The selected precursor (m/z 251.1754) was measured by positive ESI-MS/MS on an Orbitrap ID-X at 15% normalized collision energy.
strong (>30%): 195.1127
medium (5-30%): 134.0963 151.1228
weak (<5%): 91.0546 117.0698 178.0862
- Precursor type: [M+H]+
- Anyone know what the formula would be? C14H22N2O2
- Annotate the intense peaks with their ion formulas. 195.1127 C10H15N2O2+; 151.1228 C9H15N2+; 134.0963 C9H12N+
- In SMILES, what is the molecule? CC(C)(C)OC(=O)NCC(N)Cc1ccccc1
